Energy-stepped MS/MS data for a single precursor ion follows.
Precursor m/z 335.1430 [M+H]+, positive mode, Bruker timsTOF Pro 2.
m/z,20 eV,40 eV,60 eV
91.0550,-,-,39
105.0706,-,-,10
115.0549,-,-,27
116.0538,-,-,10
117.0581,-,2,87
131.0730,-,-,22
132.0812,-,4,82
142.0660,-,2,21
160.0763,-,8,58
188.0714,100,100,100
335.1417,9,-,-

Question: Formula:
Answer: C17H22N2O3S
Question: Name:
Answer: 1-methyl-6-(6-methyl-1-oxo-1lambda4,4-thiazepane-4-carbonyl)-1,2,3,4-tetrahydroquinolin-2-one
Question: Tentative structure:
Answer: CC1CN(C(=O)c2ccc3c(c2)CCC(=O)N3C)CCS(=O)C1
